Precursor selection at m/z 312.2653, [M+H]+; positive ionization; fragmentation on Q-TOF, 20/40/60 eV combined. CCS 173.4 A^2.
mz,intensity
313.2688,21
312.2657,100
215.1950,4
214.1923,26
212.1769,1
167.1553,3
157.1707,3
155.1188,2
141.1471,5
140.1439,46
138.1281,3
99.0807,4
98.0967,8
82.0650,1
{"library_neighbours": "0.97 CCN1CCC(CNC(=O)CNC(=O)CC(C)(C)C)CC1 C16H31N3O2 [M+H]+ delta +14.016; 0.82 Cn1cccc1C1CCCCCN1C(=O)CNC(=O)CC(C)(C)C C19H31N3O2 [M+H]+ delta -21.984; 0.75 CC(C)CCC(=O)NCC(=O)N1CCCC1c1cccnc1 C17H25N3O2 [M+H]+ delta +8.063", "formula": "C17H33N3O2", "rdbe": "3", "smiles": "CCCN1CCC(CNC(=O)CNC(=O)CC(C)(C)C)CC1"}
